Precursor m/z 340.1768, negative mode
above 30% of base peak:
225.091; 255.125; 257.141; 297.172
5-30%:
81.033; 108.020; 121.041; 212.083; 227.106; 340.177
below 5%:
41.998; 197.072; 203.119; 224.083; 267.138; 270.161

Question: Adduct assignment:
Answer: [M-H]-
Question: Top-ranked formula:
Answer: C18H23N5O2
Question: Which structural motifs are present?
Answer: amide, secondary amine, benzene ring, pyrazole
Question: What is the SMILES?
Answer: n1cc(NC(=O)c2cc(C)c(CNC)c(C)c2)c(C(=O)NC2CC2)[nH]1
Question: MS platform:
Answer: Orbitrap ID-X, MSn scans merged into one pseudo-MS2
Question: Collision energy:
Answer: stepped or merged NCE 20/30/40/45/60
